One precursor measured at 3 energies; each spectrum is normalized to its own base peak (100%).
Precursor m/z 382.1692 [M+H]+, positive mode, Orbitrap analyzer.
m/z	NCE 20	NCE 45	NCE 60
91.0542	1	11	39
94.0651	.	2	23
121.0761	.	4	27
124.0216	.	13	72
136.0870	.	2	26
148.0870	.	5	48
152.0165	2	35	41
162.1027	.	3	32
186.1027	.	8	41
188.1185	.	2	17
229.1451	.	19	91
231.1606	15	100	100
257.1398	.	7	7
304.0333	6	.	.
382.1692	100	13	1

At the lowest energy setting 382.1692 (C20H24N5OS+) is the base peak; at the highest, 231.1606 (C13H19N4+) is.
{"formula": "C20H23N5OS", "smiles": "O=C(CSc1ccncc1)N1CC2CN(c3ccc(C4CC4)nn3)CC2C1"}
